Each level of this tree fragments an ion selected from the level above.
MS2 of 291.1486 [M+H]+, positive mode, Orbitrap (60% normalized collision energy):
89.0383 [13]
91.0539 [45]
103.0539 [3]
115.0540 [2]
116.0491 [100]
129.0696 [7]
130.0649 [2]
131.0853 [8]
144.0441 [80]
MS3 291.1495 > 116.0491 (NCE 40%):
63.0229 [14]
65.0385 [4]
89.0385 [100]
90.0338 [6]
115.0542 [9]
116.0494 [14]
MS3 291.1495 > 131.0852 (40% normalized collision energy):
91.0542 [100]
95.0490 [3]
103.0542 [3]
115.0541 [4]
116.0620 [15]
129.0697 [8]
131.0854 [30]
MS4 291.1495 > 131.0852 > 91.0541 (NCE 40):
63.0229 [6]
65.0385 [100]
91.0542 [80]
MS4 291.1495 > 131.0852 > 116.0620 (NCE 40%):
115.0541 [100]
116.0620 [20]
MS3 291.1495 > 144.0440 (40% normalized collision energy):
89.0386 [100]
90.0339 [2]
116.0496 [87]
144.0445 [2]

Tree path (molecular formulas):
C19H19N2O+ -(C11H13NO)-> C8H6N+
C19H19N2O+ -(C9H8N2O)-> C10H11+ -(C3H4)-> C7H7+
C19H19N2O+ -(C9H8N2O)-> C10H11+ -(CH3)-> C9H8+
C19H19N2O+ -(C10H13N)-> C9H6NO+
{"formula": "C19H18N2O", "name": "2-methyl-3-(3-phenylpyrrolidine-1-carbonyl)benzonitrile", "smiles": "Cc1c(C#N)cccc1C(=O)N1CCC(c2ccccc2)C1"}
